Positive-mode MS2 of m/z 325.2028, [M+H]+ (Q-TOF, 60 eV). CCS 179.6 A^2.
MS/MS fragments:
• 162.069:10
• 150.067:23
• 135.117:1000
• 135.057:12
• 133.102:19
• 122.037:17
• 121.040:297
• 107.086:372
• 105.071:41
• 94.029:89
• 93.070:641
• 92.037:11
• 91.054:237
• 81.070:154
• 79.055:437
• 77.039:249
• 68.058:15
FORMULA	C19H24N4O
SMILES	c1(C(=O)N(CCC#N)C23CC4CC(CC(C4)C2)C3)cncnc1C
NAME	N-(adamantan-1-yl)-N-(2-cyanoethyl)-4-methylpyrimidine-5-carboxamide
